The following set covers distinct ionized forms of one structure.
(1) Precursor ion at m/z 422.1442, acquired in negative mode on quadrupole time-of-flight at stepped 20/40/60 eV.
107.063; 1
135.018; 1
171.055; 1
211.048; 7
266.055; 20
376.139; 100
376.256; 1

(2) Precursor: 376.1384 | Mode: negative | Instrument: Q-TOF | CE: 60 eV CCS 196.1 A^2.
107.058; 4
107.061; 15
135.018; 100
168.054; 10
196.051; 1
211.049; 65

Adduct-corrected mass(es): 377.1460 from 422.1442 as [M+HCOO]-, 377.1457 from 376.1384 as [M-H]-.
1. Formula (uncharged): C18H18F3N5O
2. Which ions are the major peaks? from the [M-H]- precursor, 211.049 C10H6F3N2-; 135.018 C4H2F3N2-; 107.061 C6H7N2-
3. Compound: 4-cyano-N-({4-[3-(trifluoromethyl)-1H-pyrazol-1-yl]phenyl}methyl)piperidine-1-carboxamide
4. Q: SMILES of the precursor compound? N#CC1CCN(C(=O)NCc2ccc(-n3ccc(C(F)(F)F)n3)cc2)CC1
